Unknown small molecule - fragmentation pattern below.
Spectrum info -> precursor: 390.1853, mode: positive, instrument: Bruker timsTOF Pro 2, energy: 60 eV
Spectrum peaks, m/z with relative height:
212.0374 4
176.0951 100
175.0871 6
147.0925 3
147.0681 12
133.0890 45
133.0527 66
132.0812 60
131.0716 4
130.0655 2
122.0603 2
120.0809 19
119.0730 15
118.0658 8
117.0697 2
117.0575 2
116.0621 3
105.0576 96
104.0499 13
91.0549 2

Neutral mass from [M+H]+: 390.1853 - 1.0073 = 389.1780 Da.
Formula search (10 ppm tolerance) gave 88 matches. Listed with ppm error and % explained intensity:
C13H27N9OS2 +0.1 ppm, 99%
C18H21F2N7O +1.2 ppm, 99%
C20H27N3O3S +1.8 ppm, 99%
C12H23N9O6 +2.3 ppm, 99%
C20H27N3O3S and C12H23N9O6 explain the fragments about equally well. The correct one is C20H27N3O3S (+1.8 ppm, RDBE 9).
Product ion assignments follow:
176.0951 C10H12N2O+, loss of C10H16NO2S
147.0681 C9H9NO+, loss of C11H19N2O2S
133.0890 C9H11N+, loss of C11H17N2O3S
133.0527 C8H7NO+, loss of C12H21N2O2S
132.0812 C9H10N+, loss of C11H18N2O3S
120.0809 C8H10N+, loss of C12H18N2O3S
119.0730 C8H9N+, loss of C12H19N2O3S
105.0576 C7H7N+, loss of C13H21N2O3S
104.0499 C7H6N+, loss of C13H22N2O3S
The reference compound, CCN(CCNC(=O)c1ccc(C)c(NS(C)(=O)=O)c1)c1ccccc1C, has the formula C20H27N3O3S.
